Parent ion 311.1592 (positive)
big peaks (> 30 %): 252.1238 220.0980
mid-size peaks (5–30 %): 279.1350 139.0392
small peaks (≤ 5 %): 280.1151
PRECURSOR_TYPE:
[M+H]+
Empirical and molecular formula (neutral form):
C15H22N2O5
Anyone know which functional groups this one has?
amide; methoxy; pyrrolidine; furan
What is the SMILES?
CNC(=O)C1(COC)CCCN1C(=O)c1ccc(COC)o1
Which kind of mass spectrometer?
Bruker timsTOF Pro 2
CE:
20 eV
Collision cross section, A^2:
170.5
